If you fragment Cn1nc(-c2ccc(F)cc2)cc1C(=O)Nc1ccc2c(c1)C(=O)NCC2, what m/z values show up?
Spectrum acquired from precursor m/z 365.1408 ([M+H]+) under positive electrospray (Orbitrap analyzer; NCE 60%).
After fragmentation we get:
```
177.0822 (1.00) [C10H10FN2+]
203.0615 (0.62) [C11H8FN2O+]
132.0442 (0.45) [C8H6NO+]
134.0399 (0.29)
146.0598 (0.22) [C9H8NO+]
136.0556 (0.16)
109.0446 (0.12) [C7H6F+]
161.0708 (0.11) [C9H9N2O+]
118.0649 (0.10) [C8H8N+]
189.0658 (0.10) [C10H9N2O2+]
150.0711 (0.08)
175.0666 (0.08) [C10H8FN2+]
```
